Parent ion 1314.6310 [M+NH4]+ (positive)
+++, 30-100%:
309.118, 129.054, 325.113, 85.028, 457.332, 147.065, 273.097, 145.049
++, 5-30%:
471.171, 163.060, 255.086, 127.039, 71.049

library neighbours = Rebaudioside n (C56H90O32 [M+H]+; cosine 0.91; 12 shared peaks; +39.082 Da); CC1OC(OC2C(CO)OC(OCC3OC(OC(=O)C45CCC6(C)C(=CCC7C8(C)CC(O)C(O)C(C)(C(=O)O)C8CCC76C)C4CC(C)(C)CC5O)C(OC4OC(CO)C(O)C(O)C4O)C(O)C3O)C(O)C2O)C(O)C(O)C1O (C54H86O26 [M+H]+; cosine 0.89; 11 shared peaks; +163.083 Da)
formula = C60H96O30
fragments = 325.113 C12H21O10+; 309.118 C12H21O9+; 147.065 C6H11O4+; 129.054 C6H9O3+; 85.028 C4H5O2+
smiles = CC1OC(OC2C(CO)OC(OCC3OC(OC(=O)C45CCC(C)(C)CC4C4=CCC6C7(C)CC(O)C(OC8OC(CO)C(O)C(O)C8O)C(C)(C(=O)O)C7CCC6(C)C4(C)CC5)C(OC4OC(CO)C(O)C(O)C4O)C(O)C3O)C(O)C2O)C(O)C(O)C1O
instrument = Orbitrap ID-X
collision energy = NCE 15/20/60 merged
